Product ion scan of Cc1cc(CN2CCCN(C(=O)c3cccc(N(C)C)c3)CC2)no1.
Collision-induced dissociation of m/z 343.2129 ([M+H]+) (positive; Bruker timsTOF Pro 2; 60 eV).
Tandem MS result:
      m/e Abundance
 120.0813       999
 105.0578       407
  77.0391       381
  91.0548       237
  79.0548       187
 104.0503       157
 148.0765       129
 118.0657        93
  93.0703        90
 103.0546        76
 119.0730        64
  92.0503        57
  80.0500        34
CCS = 185.3
